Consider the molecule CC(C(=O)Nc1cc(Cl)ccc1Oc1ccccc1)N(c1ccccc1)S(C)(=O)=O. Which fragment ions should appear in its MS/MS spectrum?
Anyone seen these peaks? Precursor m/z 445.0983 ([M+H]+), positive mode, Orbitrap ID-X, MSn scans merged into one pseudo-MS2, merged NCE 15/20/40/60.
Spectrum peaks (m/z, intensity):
DOMINANT: 104.049 119.073 120.081 198.058 | INTERMEDIATE: 51.023 77.038 95.049 118.065
